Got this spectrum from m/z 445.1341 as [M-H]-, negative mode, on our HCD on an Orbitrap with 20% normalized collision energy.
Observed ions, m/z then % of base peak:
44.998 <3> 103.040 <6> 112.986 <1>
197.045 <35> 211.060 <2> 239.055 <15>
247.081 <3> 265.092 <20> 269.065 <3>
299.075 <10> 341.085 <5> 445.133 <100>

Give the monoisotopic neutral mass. 446.1424
Possible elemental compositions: C13H27N4O11P (0.0 ppm), C32H18N2O (-1.2 ppm), C19H26O12 (-2.4 ppm), C21H20F6N2O2 (-3.4 ppm); 131 CHNOPSFCl formulas within 5 ppm
Elemental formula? C19H26O12
Lost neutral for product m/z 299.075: C6H10O4
Calc. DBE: 7
Which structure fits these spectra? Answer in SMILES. c1(OC)cc(C(=O)OCC2OC(OC(C)(C)C(=O)O)C(O)C(O)C2O)cc(OC)c1O
